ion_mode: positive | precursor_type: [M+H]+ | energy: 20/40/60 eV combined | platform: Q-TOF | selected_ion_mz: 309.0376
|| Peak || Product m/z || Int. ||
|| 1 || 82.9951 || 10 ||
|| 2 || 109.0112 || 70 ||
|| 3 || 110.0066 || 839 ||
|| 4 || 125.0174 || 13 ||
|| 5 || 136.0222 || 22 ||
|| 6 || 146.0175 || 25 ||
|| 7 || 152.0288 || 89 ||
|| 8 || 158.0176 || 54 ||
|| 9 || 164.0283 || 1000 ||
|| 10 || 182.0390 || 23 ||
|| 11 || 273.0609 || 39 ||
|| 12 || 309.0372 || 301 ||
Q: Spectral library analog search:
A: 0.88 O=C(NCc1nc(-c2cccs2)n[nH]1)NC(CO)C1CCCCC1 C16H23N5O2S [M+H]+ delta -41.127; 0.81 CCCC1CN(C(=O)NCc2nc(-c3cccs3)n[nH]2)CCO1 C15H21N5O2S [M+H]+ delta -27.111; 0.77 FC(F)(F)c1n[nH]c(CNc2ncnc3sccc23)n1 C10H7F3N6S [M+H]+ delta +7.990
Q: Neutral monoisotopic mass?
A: 308.0299
Q: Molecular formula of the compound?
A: C13H10ClFN4S
Q: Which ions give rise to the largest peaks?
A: 273.0609 C13H10FN4S+; 164.0283 C7H6N3S+
Q: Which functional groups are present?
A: aniline nitrogen, benzene ring, thiophene, aryl fluoride, aryl chloride
Q: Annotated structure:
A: c1ccsc1-c1n[nH]c(CNc2ccc(F)cc2Cl)n1
